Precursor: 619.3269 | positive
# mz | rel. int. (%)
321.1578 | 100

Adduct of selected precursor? [2M+Na]+. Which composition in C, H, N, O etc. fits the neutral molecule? C18H22N2O2. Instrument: Bruker timsTOF Pro 2. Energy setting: 60 eV. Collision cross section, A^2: 259.4.
